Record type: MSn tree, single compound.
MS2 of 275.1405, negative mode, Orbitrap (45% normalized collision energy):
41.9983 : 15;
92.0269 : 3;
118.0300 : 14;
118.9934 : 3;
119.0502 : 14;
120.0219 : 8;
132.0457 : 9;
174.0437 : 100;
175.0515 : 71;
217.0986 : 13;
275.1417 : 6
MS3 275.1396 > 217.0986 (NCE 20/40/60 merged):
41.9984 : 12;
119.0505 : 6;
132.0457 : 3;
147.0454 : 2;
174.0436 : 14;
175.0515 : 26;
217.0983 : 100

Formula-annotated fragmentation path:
C15H19N2O3- -(C3H6O)-> C12H13N2O2-
1. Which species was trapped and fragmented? [M-H]-
2. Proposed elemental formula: C15H20N2O3
3. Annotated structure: CC(C)(O)C(C)(C)NC(=O)Cc1noc2ccccc12
